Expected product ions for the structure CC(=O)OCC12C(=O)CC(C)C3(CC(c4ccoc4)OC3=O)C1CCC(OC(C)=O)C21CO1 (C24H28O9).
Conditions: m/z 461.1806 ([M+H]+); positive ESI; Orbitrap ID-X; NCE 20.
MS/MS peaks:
strong (>30%): 265.1227 311.1286 341.1390 359.1496 401.1604
medium (5-30%): 81.0334 95.0491 215.1074 295.1336 313.1442 323.1284 329.1393
